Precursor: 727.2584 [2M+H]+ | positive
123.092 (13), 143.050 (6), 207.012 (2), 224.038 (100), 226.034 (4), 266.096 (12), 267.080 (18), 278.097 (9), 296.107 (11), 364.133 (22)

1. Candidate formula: C17H21N3O4S
2. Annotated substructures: amide, sulfonamide, benzene ring
3. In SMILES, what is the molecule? NS(=O)(=O)c1cc(C(=O)N2CCN(C(=O)C3CC3)C2)cc2c1CCC2
4. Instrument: Bruker timsTOF Pro 2
5. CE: 60 eV
6. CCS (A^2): 245.0
